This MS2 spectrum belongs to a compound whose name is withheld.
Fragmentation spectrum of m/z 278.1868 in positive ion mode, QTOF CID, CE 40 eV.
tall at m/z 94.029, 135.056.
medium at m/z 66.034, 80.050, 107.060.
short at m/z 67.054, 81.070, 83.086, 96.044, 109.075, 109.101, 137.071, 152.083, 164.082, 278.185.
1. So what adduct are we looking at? [M+H]+
2. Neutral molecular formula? C15H23N3O2
3. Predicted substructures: amide; pyrimidine
4. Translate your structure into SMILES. Cc1ncc(C(=O)NCC2CCOC2C(C)C)c(C)n1
5. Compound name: 2,4-dimethyl-N-{[(2R,3R)-2-(propan-2-yl)oxolan-3-yl]methyl}pyrimidine-5-carboxamide
